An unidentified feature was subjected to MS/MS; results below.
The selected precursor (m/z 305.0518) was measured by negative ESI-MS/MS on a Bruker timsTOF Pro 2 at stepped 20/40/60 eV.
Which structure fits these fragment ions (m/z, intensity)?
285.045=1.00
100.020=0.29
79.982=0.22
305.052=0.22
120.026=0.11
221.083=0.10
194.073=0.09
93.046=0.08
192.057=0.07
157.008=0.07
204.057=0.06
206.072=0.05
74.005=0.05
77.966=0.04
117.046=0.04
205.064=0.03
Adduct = [M-H]-
Neutral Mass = 306.0587
Fragments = 285.045 C13H9N4O2S-; 120.026 C7H3FN-; 79.982 H2NO2S-
Formula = C13H11FN4O2S
Groups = aniline nitrogen, nitrile, sulfonamide, benzene ring, pyridine, aryl fluoride
Smiles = N#Cc1ccc(CNc2ncccc2S(N)(=O)=O)c(F)c1
Name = 2-{[(4-cyano-2-fluorophenyl)methyl]amino}pyridine-3-sulfonamide
